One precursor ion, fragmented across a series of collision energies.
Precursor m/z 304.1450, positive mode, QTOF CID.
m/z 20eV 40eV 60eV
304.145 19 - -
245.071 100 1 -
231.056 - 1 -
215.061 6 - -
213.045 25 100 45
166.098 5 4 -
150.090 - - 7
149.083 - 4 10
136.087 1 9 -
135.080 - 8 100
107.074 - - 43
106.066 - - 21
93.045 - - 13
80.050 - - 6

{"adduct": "[M+H]+", "fragments": "245.071 C8H13N4O3S+; 213.045 C7H9N4O2S+; 93.045 C5H5N2+", "formula": "C11H21N5O3S", "smiles": "CCN(C)S(=O)(=O)NC1CCCn2nc(COC)nc21"}
